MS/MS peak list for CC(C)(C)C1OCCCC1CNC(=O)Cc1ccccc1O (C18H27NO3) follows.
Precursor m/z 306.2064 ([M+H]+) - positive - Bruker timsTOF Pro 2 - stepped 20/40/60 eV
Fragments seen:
71.0493/11[C4H7O+] 77.0387/22[C6H5+] 79.0542/19[C6H7+] 81.0699/14[C6H9+] 107.0495/99[C7H7O+] 135.0447/18[C8H7O2+] 152.0713/67[C8H10NO2+] 155.1437/35[C10H19O+] 164.0713/15[C9H10NO2+] 172.1702/19[C10H22NO+] 306.2069/100[C18H28NO3+].
Ion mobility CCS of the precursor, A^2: 173.7
